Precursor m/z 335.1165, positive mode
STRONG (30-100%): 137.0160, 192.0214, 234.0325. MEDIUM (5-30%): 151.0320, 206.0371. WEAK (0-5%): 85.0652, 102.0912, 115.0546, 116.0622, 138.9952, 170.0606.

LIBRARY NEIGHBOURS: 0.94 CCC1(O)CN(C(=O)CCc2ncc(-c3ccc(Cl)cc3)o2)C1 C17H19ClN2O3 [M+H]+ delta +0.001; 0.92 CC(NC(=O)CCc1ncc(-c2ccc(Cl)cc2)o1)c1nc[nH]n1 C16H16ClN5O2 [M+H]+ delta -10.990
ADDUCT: [M+H]+
NEUTRAL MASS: 334.1084
FORMULA: C17H19ClN2O3
PRECURSOR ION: C17H20ClN2O3+
SMILES: O=C(CCc1ncc(-c2ccccc2Cl)o1)NCC1CCCO1
INSTRUMENT: Bruker timsTOF Pro 2
COLLISION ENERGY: 40 eV
CCS: 184.3
